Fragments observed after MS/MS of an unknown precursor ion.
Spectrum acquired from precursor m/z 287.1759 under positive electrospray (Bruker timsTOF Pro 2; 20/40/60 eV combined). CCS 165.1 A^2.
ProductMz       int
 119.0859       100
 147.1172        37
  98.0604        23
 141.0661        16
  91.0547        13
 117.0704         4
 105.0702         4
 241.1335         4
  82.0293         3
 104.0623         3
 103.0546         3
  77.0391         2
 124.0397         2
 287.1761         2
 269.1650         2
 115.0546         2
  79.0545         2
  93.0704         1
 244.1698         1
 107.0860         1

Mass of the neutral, [M+H]+ basis: 287.1759 - 1.0073 = 286.1686 Da
15 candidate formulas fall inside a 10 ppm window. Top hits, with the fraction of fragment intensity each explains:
C17H22N2O2 +1.7 ppm, 100%
C14H23FN2O3 -2.3 ppm, 93%
C15H27O3P -4.0 ppm, 73%
C12H23ClN6 +4.7 ppm, 73%
C10H19FN8O +7.1 ppm, 90%
Record: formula C17H22N2O2; mass accuracy +1.7 ppm; RDBE 8; chosen by fragment support.
Candidate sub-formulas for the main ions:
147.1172 C11H15+, loss of C6H8N2O2
141.0661 C6H9N2O2+, loss of C11H14
119.0859 C9H11+, loss of C8H12N2O2
117.0704 C9H9+, loss of C8H14N2O2
105.0702 C8H9+, loss of C9H14N2O2
98.0604 C5H8NO+, loss of C12H15NO
91.0547 C7H7+, loss of C10H16N2O2; benzyl/tropylium
Explained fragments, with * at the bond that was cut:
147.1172 *C(C)Cc1cc(C)cc(C)c1
141.0661 *N1C(=O)NC2(CCC2)C1=O
119.0859 *Cc1cc(C)cc(C)c1
117.0704 *Cc1cc(C)cc(C)c1
Answer: C17H22N2O2, Cc1cc(C)cc(CC(C)N2C(=O)NC3(CCC3)C2=O)c1
